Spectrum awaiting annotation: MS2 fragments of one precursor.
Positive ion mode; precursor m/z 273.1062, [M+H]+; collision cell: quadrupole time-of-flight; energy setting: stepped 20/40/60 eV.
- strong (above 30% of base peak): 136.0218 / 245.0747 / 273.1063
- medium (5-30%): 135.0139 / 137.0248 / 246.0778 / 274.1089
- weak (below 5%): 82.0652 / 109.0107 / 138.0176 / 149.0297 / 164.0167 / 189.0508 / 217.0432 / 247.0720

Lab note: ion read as [M+H]+, so M = 273.1062 - 1.0073 = 272.0989 Da.
Considering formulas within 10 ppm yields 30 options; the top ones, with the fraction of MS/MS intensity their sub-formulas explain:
C7H18ClFN6S +1.1 ppm, 37%
C12H17FN2O2S -2.0 ppm, 53%
C15H16N2OS +2.2 ppm, 77%
C8H13FN8S +7.8 ppm, 52%
Formula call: C15H16N2OS | +2.2 ppm | RDBE 9
Key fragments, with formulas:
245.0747 C13H13N2OS+, loss of ethylene (C2H4)
136.0218 C7H6NS+, loss of C8H11NO
135.0139 C7H5NS+, loss of C8H12NO
Fragmentation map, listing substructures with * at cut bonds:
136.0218 *c1cc2ccncc2s1
135.0139 *c1cc2ccncc2s1
Which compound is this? 6-{thieno[2,3-c]pyridine-2-carbonyl}-6-azaspiro[3.4]octane, C15H16N2OS, SMILES O=C(c1cc2ccncc2s1)N1CCC2(CCC2)C1.
